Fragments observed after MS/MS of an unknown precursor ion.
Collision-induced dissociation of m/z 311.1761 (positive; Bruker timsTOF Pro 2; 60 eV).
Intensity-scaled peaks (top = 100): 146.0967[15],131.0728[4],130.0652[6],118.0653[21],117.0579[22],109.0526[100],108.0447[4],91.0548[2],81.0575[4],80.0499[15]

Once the [M+H]+ adduct is accounted for, M = 311.1761 - 1.0073 = 310.1688 Da.
Within 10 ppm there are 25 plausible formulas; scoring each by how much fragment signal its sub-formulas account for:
C16H23FN2O3 -1.4 ppm, 100%
C19H22N2O2 +2.2 ppm, 100%
C14H23ClN6 +5.0 ppm, 100%
Although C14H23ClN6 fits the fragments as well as C19H22N2O2 does, the formula is C19H22N2O2 (+2.2 ppm, RDBE 10).
Explained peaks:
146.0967 C10H12N+, loss of C9H11NO2
117.0579 C8H7N+, loss of C11H16NO2
109.0526 C6H7NO+, loss of C13H16NO
108.0447 C6H6NO+, loss of C13H17NO
81.0575 C5H7N+, loss of C14H16NO2
80.0499 C5H6N+, loss of C14H17NO2
It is 4-(3,3-diethyl-2,3-dihydro-1H-indole-1-carbonyl)-1-methyl-1,2-dihydropyridin-2-one, C19H22N2O2; SMILES string CCC1(CC)CN(C(=O)c2ccn(C)c(=O)c2)c2ccccc21.
